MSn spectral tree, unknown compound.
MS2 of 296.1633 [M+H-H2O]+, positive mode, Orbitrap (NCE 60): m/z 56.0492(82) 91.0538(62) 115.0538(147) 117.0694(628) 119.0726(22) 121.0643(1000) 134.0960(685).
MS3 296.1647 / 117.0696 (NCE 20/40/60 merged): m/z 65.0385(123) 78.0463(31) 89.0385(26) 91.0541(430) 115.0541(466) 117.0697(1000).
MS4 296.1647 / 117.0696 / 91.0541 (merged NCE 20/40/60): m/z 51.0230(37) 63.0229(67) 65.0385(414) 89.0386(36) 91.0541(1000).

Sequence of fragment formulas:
C19H22NO2+, minus C10H13NO2 gives C9H9+, minus C2H2 gives C7H7+
Question: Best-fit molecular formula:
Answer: C19H23NO3
Question: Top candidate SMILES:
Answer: COc1ccc(CCC(=O)NCC(C)(O)c2ccccc2)cc1
